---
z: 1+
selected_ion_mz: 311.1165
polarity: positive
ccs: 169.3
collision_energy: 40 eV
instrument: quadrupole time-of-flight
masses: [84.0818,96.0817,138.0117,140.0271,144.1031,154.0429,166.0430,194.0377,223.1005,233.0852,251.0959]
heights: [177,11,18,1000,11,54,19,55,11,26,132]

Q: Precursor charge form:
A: [M+H]+
Q: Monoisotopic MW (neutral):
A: 310.1084
Q: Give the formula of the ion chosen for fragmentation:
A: C15H20ClN2O3+
Q: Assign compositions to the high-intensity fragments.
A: 251.0959 C13H16ClN2O+, 194.0377 C10H9ClNO+, 154.0429 C8H9ClN+, 140.0271 C7H7ClN+, 84.0818 C5H10N+
Q: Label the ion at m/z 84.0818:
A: C5H10N+
Q: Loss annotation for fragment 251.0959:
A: C2H4O2
Q: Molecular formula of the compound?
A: C15H19ClN2O3
Q: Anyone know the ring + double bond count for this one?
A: 7
Q: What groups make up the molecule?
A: ester; lactam; methoxy; secondary amine; benzene ring; aryl chloride
Q: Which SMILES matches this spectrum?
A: CCC(NC1CCN(c2ccccc2Cl)C1=O)C(=O)OC
